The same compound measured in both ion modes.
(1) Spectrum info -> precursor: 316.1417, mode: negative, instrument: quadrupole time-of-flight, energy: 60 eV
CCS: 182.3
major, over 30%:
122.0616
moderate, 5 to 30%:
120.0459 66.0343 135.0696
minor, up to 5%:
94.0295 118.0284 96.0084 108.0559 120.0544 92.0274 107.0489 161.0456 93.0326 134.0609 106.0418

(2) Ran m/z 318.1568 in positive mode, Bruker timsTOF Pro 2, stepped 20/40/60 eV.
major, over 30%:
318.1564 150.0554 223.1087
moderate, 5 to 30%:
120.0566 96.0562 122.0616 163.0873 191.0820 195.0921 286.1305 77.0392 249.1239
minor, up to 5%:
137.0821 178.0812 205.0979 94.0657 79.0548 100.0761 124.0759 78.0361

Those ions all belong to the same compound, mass 317.1490 from 316.1417 as [M-H]-; 317.1495 from 318.1568 as [M+H]+.
formula: C15H19N5O3
fragments: from the [M-H]- precursor, 135.0696 C6H7N4-, 122.0616 C7H8NO-, 120.0459 C7H6NO-, 94.0295 C5H4NO-, 66.0343 C4H4N-
smiles: COC1CC(c2ncn[nH]2)N(C(=O)c2noc3c2CCCC3)C1
